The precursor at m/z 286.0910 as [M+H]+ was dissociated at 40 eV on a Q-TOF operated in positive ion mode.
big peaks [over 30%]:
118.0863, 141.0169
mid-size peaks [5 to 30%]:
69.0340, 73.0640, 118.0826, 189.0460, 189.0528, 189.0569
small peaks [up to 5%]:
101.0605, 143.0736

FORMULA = C13H16FNO3S
PRECURSOR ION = C13H17FNO3S+
FRAGMENTS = 189.0460 C7H11NO3S+, 141.0169 C7H6FS+, 118.0863 C5H12NO2+, 73.0640 C4H9O+, 69.0340 C4H5O+
SMILES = COC(=O)C(C)(C)NC(=O)CSc1ccc(F)cc1
